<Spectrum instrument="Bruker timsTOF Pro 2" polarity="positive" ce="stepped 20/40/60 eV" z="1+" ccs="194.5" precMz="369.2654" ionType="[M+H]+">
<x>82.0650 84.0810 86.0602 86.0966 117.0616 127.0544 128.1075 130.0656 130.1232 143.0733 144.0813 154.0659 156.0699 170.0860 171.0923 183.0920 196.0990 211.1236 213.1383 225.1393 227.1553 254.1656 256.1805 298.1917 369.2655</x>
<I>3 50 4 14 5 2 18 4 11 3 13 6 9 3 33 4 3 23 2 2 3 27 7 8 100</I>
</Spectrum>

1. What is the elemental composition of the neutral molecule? C22H32N4O
2. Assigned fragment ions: 254.1656 C16H20N3+; 211.1236 C14H15N2+; 171.0923 C11H11N2+; 128.1075 C7H14NO+; 84.0810 C5H10N+
3. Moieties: alcohol; tertiary amine; benzene ring; pyrazole
4. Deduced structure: CN(CC(O)CN1Cc2cnn(-c3ccccc3)c2CC(C)(C)C1)C1CC1
5. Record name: 1-[cyclopropyl(methyl)amino]-3-{7,7-dimethyl-1-phenyl-1H,4H,5H,6H,7H,8H-pyrazolo[4,3-c]azepin-5-yl}propan-2-ol
